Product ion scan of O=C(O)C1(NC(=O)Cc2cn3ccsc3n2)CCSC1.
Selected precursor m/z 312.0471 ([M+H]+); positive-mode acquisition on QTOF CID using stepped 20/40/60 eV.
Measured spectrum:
high, over 30%: 137.018 266.042 312.048
mid, 5 to 30%: 111.002 165.013 183.023
low, up to 5%: 164.029 294.037
Collision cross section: 169.6
